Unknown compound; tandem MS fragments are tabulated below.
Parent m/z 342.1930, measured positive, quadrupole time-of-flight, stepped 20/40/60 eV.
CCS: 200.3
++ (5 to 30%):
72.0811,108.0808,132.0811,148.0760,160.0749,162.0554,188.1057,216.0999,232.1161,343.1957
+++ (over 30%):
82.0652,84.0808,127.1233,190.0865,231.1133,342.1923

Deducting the [M+H]+ adduct from the precursor gives 342.1930 - 1.0073 = 341.1857 Da.
Mass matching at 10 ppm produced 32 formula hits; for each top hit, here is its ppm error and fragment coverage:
C9H25FN9O2P +1.3 ppm, 78%
C18H23N5O2 +1.6 ppm, 92%
C13H24ClN9 +4.1 ppm, 88%
C13H23F4N5O +5.4 ppm, 83%
Selected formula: C18H23N5O2 (error +1.6 ppm, RDBE 10).
Major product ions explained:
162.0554 C9H8NO2+, loss of C9H16N4
160.0749 C10H10NO+, loss of C8H14N4O
132.0811 C9H10N+, loss of C9H14N4O2
108.0808 C7H10N+, loss of C11H14N4O2
84.0808 C5H10N+, loss of C13H14N4O2; tetrahydropyridinium (piperidine type)
82.0652 C5H8N+, loss of C13H16N4O2
72.0811 C4H10N+, loss of C14H14N4O2
Which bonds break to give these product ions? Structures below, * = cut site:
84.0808 *C1CCNCC1
82.0652 *C1CCNCC1
72.0811 *CCNCC*
Confirmed: Cc1c(C(=O)Nc2ccc3c(c2)CCCO3)nnn1C1CCNCC1 (C18H23N5O2).
Heads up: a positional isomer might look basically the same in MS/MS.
